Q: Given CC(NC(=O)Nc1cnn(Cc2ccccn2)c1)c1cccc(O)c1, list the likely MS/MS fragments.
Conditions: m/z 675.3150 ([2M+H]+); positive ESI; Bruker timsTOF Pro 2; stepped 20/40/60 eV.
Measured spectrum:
- moderate [5-30%]: 121.065 [C8H9O+], 201.079 [C10H9N4O+]
- major [30-100%]: 218.104 [C10H12N5O+], 338.161 [C18H20N5O2+]
